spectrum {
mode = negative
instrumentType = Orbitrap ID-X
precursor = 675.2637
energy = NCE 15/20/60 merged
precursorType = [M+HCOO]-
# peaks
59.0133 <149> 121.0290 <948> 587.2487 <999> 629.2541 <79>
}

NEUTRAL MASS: 630.2676
PRECURSOR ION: C34H43O14-
FRAGMENTS: 587.2487 C31H39O11-, 121.0290 C7H5O2-, 59.0133 C2H3O2-
FORMULA: C33H42O12
RDBE: 13
SMILES: CC(=O)OC1CC2(O)C(OC(=O)c3ccccc3)C3C4(OC(C)=O)COC4CC(O)C3(C)C(O)C(OC(C)=O)C(=C1C)C2(C)C
NAME: 9-Dihydro-13-acetylbaccatin III
REPORTED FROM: Taxus wallichiana
